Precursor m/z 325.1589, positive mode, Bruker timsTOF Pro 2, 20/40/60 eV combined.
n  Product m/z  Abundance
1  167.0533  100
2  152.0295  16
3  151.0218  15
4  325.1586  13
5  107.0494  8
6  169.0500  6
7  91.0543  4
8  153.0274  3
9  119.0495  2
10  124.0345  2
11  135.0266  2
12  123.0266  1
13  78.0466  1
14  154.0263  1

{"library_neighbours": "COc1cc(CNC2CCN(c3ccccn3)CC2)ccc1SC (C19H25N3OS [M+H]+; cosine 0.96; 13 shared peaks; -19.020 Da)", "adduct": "[M+H]+", "candidate_formulas": "C16H24N2O3S (+2.7 ppm), C15H26ClFO4 (+3.9 ppm), C14H26FO5P (+4.4 ppm), C19H20F4 (+4.7 ppm), C11H25ClN6OS (+5.3 ppm); 39 CHNOPSFCl formulas within 10 ppm", "formula": "C16H24N2O3S", "diagnostic_ions": "91.0543 = benzyl/tropylium", "smiles": "COc1cc(CN(C)C(=O)NCC2CCCO2)ccc1SC"}
